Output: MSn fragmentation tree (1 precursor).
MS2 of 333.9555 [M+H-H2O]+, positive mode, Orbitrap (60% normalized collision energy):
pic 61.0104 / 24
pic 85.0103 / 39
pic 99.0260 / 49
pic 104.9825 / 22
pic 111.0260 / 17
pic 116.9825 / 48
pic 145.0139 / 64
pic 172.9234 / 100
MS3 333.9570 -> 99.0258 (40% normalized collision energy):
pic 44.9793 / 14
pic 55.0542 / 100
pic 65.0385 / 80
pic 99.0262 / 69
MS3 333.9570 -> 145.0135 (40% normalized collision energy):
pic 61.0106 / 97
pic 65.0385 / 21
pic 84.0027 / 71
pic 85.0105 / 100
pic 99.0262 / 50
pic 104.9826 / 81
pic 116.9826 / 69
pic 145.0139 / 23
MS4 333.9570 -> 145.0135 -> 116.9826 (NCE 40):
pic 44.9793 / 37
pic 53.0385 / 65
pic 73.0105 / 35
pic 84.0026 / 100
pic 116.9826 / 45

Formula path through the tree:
C11H13BrNO2S2+ -(C6H6BrNO2S)-> C5H7S+
C11H13BrNO2S2+ -(C5H4BrNO2)-> C6H9S2+ -(C2H4)-> C4H5S2+
{"formula": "C11H14BrNO3S2", "name": "5-Bromo-N-[(6-hydroxy-1,4-dithiepan-6-yl)methyl]furan-2-carboxamide", "smiles": "O=C(NCC1(O)CSCCSC1)c1ccc(Br)o1"}
